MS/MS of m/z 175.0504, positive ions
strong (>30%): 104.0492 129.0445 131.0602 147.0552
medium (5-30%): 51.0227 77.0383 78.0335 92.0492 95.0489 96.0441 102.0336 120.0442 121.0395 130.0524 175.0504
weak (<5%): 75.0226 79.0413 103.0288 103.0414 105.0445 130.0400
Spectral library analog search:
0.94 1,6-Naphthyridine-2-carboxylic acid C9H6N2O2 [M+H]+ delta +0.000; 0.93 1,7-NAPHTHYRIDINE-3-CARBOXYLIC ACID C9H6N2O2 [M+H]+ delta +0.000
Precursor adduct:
[M+H]+
Based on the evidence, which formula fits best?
C9H6N2O2
Key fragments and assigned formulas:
147.0552 C8H7N2O+, 131.0602 C8H7N2+, 130.0524 C8H6N2+, 129.0445 C8H5N2+
Structure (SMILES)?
O=C(O)c1cnc2cccnc2c1
Instrument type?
Orbitrap ID-X
Energy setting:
60% (normalized)
